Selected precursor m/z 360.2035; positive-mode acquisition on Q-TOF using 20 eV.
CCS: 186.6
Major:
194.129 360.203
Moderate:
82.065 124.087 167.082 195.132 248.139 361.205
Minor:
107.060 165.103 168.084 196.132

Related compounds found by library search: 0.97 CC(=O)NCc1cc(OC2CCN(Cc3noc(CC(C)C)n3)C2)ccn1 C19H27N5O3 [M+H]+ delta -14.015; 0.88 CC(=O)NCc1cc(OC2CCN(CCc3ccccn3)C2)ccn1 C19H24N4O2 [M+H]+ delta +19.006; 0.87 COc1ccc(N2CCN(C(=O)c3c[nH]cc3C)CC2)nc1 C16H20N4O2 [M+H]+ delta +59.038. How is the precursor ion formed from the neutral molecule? [M+H]+. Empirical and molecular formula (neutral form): C18H25N5O3. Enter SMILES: CCCc1nc(CN2CCC(Oc3ccnc(CNC(C)=O)c3)C2)no1.
